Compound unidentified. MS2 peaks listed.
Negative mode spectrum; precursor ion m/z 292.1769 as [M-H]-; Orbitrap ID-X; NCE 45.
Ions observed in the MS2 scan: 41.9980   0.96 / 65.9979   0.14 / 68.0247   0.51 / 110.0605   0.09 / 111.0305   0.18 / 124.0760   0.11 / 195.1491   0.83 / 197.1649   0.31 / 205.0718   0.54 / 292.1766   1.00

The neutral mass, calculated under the [M-H]- assumption, is 292.1769 + 1.0073 = 293.1842 Da.
The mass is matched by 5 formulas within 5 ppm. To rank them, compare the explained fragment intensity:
C14H23N5O2 -3.4 ppm, 100%
C14H31NOS2 -1.8 ppm, 46%
C9H24ClN9 -0.5 ppm, 33%
The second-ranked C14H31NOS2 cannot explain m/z 195.1491, whereas C14H23N5O2 assigns it as C11H19N2O-.
On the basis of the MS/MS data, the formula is C14H23N5O2 (-3.4 ppm; 6 rings and double bonds).
Subformula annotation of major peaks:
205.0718 C9H9N4O2-, loss of C5H13N
197.1649 C11H21N2O-, loss of C3HN3O
195.1491 C11H19N2O-, loss of C3H3N3O
124.0760 C7H10NO-, loss of C7H12N4O
111.0305 C3H3N4O-, loss of C11H19NO
110.0605 C6H8NO-, loss of C8H14N4O
68.0247 C2H2N3-, loss of C12H20N2O2
41.9980 CNO-, loss of C13H22N4O; cyanate
Cleavage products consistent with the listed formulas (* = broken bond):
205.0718 *C(=O)C1CCN(C(=O)c2cn[nH]n2)CC1
197.1649 *N1CCC(C(=O)NC(C)C(C)C)CC1
195.1491 *N1CCC(C(=O)NC(C)C(C)C)CC1
124.0760 *C(*)C(=O)NC(C)C(C)C
Everything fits C1CC(C(=O)NC(C)C(C)C)CCN1C(=O)c1cn[nH]n1, a C14H23N5O2 molecule.
